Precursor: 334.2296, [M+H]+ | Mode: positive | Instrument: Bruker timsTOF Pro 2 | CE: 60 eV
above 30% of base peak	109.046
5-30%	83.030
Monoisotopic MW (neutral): 333.2216
Anyone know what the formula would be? C19H28FN3O
Give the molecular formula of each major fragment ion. 109.046 C7H6F+
Annotation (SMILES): CNCC1CCN(C(=O)C2CCCCN2Cc2ccc(F)cc2)C1
